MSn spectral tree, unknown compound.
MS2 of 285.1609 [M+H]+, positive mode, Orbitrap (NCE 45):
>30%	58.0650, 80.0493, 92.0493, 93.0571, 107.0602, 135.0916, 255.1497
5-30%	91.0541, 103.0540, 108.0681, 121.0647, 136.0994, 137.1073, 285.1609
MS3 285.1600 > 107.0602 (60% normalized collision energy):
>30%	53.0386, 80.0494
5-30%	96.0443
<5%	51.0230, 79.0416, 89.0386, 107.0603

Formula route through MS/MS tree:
C17H21N2O2+ -(C11H14O2)-> C6H7N2+
Q: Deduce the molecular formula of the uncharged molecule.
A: C17H20N2O2
Q: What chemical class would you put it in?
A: Benzene and substituted derivatives / Phenylacetamides
Q: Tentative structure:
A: CCN(Cc1ccncc1)C(=O)C(CO)c1ccccc1
Q: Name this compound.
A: tropicamide
